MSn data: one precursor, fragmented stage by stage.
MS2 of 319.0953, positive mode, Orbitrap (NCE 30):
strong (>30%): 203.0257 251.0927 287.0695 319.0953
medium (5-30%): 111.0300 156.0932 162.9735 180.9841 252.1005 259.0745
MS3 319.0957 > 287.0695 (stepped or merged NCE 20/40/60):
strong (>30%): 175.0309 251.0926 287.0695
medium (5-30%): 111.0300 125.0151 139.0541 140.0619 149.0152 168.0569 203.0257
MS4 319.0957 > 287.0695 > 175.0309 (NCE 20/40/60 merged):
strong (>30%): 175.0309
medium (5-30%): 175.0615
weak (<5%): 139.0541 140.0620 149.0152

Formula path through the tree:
C15H16ClN4O2+ -(CH4O)-> C14H12ClN4O+ -(C3H4N4O)-> C11H8Cl+
adduct	[M+H]+
formula	C15H15ClN4O2
smiles	CCC1=C(C(=O)OC)C(c2ccccc2Cl)N2NC=NC2=N1
